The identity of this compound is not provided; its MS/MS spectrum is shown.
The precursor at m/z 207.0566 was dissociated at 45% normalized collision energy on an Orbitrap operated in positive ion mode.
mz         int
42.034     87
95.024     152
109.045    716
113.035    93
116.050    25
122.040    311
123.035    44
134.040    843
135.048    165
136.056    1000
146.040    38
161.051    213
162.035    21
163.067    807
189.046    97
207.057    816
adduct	[M+H]+
formula	C10H7FN2O2
smiles	n1(-c2ccc(F)cc2)cncc1C(=O)O
